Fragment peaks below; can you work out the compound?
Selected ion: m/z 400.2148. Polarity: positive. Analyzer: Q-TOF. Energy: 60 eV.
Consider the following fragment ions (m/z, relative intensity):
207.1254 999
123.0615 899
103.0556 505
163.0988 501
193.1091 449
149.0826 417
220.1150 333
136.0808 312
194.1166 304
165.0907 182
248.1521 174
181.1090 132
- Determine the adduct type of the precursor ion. [M+H]+
- Give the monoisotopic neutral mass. 399.2071
- Elemental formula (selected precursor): C21H27FN5O2+
- Main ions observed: 220.1150 C13H15FNO+; 149.0826 C7H9N4+; 123.0615 C8H8F+
- Annotation, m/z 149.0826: C7H9N4+
- Which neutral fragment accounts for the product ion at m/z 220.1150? C8H12N4O
- Suggest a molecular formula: C21H26FN5O2
- From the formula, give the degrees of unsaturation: 11
- Moieties: amide; benzene ring; piperazine; morpholine; pyrimidine; aryl fluoride
- Proposed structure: CC(C(=O)N1CCN(c2cc(N3CCOCC3)ncn2)CC1)c1ccccc1F
